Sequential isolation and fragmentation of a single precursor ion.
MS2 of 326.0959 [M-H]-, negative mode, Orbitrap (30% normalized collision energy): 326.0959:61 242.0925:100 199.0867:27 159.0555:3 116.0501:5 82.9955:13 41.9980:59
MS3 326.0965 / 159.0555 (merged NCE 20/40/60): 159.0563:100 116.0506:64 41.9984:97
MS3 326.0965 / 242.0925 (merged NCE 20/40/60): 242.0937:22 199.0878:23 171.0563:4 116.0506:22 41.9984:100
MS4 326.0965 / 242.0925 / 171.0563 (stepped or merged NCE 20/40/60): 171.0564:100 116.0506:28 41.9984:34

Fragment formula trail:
C17H16N3O2S-, minus C8H9NOS gives C9H7N2O-
C17H16N3O2S-, minus C4H4S gives C13H12N3O2-, minus C3H5NO gives C10H7N2O-
{"formula": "C17H17N3O2S", "smiles": "O=C(NCCCNC(=O)c1cccs1)c1cc2ccccc2[nH]1"}
